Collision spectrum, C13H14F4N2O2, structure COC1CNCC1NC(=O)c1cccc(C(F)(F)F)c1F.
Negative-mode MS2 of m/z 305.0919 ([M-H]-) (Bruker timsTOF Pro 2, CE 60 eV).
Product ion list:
strong (>30%): 143.012
medium (5-30%): 92.996 116.994 163.018
weak (<5%): 68.996 73.009
